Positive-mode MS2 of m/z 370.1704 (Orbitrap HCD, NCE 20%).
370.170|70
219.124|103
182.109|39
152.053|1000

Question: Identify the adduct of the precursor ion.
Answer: [M+H]+
Question: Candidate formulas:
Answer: C14H26F2N3O4P (+0.6 ppm), C16H30ClFNO3P (-1.3 ppm), C19H23N5OS (+2.1 ppm), C11H24F5N5OS (+2.6 ppm); 28 CHNOPSFCl formulas within 5 ppm
Question: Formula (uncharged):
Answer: C19H23N5OS
Question: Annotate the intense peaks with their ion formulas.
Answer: 219.124 C11H15N4O+, 152.053 C8H10NS+
Question: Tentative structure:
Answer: Cc1cc(C(=O)NC2(c3nccs3)CCCC2)c2cnn(C(C)C)c2n1
